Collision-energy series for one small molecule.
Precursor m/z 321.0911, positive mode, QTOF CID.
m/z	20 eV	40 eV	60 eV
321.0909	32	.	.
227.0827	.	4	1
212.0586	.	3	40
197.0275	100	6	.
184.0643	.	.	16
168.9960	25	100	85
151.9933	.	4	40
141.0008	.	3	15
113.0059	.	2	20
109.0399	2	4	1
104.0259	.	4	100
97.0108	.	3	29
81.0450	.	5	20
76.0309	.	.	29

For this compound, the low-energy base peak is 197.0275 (C9H9O3S+) and the high-energy base peak is 104.0259 (C7H4O+).
1. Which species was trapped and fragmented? [M+H]+
2. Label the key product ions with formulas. 212.0586 C12H8N2O2+; 197.0275 C9H9O3S+; 168.9960 C7H5O3S+; 151.9933 C7H4O2S+; 141.0008 C6H5O2S+; 113.0059 C5H5OS+; 104.0259 C7H4O+; 97.0108 C5H5S+
3. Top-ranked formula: C15H16N2O4S
4. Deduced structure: CCS(=O)(=O)c1ccccc1C(=O)Nc1cccnc1OC
5. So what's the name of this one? 2-(ethanesulfonyl)-N-(2-methoxypyridin-3-yl)benzamide
